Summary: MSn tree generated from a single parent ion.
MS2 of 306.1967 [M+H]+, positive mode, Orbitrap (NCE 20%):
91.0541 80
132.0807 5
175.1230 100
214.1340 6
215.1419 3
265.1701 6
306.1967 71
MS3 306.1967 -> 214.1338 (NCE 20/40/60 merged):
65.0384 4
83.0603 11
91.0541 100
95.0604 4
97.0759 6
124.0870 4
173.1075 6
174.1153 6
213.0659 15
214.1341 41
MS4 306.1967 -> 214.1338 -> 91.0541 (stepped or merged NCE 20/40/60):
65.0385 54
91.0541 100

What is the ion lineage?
C20H24N3+ -(C7H8)-> C13H16N3+ -(C6H9N3)-> C7H7+
Suggest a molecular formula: C20H23N3. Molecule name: (S)-2-(1,4-Dibenzylpiperazin-2-yl)acetonitrile. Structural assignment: N#CCC1CN(Cc2ccccc2)CCN1Cc1ccccc1.
